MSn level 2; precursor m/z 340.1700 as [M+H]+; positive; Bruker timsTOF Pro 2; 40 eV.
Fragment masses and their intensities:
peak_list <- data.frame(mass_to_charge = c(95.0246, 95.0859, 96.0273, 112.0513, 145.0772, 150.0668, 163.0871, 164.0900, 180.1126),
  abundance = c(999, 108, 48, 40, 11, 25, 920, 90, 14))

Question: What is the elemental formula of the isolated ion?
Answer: C16H26N3O3S+
Question: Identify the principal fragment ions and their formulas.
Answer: 163.0871 C9H11N2O+; 112.0513 C4H6N3O+; 95.0859 C7H11+; 95.0246 C4H3N2O+
Question: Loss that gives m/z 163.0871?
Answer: C7H15NO2S
Question: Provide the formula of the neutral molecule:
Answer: C16H25N3O3S
Question: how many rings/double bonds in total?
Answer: 6
Question: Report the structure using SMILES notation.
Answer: CC1(C)CC(NC(=O)c2ccn(C3CCCC3)n2)CCS1(=O)=O
